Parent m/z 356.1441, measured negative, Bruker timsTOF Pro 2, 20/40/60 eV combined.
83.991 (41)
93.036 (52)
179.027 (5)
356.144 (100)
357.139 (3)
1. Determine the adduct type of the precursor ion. [M-H]-
2. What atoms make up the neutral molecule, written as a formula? C19H23N3O2S
3. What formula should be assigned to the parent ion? C19H22N3O2S-
4. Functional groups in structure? urea; benzene ring; piperidine; thiazole
5. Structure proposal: O=C(NC(c1nccs1)C1CC1)N1CCC(Oc2ccccc2)CC1
6. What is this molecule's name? N-[cyclopropyl(1,3-thiazol-2-yl)methyl]-4-phenoxypiperidine-1-carboxamide
